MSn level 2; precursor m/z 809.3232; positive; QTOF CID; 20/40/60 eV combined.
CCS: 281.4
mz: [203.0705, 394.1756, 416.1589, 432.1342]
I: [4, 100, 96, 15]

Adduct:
[2M+Na]+
Exact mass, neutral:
393.1689
Annotate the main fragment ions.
416.1589 C22H23N3NaO4+, 203.0705 C12H11O3+
What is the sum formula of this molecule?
C22H23N3O4
Present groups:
ester; amide; methoxy; benzene ring; pyrazole
Best-matching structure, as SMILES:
COC(=O)C(C)(C)c1ccc(NC(=O)c2ccn(-c3cccc(OC)c3)n2)cc1
